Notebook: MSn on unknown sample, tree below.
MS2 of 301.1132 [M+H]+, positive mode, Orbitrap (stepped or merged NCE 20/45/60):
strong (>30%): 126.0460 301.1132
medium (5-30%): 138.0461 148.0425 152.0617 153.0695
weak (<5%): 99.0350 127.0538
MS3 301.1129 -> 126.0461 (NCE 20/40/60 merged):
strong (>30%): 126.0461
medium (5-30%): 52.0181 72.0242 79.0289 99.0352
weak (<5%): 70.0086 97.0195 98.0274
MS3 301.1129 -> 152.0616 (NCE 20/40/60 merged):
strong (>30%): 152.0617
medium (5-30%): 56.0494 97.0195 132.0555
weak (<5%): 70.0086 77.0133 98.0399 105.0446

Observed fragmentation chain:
C12H18FN4O2S+ -(C7H13NO2S)-> C5H5FN3+
C12H18FN4O2S+ -(C5H11NO2S)-> C7H7FN3+
MolecularFormula: C12H17FN4O2S
Q: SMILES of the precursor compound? C1CC1S(=O)(=O)N(C)CC1CN(c2ncncc2F)C1
